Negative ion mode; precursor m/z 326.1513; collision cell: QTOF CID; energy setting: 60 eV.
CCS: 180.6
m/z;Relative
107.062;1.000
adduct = [M-H]-
candidate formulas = C18H21N3O3 (+0.9 ppm), C12H23F2N3O5 (-6.1 ppm), C15H31Cl2NS (+9.6 ppm); 37 CHNOPSFCl formulas within 10 ppm
formula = C18H21N3O3
smiles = COC(C(=O)NCCC(=O)Nc1cccc(C)n1)c1ccccc1
